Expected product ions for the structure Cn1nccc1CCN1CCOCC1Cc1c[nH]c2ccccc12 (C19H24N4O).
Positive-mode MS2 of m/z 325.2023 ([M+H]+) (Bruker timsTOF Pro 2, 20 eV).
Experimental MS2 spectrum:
98.061	5	C5H8NO+
144.082	8	C10H10N+
194.130	100	C10H16N3O+
229.135	10	C14H17N2O+
325.203	10	C19H25N4O+
CCS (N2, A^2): 170.2
